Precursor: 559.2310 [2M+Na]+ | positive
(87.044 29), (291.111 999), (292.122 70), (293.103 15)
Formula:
C16H16N2O2
Which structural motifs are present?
amide; benzene ring; pyridine
Which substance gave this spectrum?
N-[1-(pyridin-2-yl)ethyl]-2,3-dihydro-1-benzofuran-2-carboxamide
Top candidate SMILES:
n1ccccc1C(C)NC(=O)C1Cc2ccccc2O1
MS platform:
Bruker timsTOF Pro 2
CE:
stepped 20/40/60 eV
CCS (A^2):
237.0
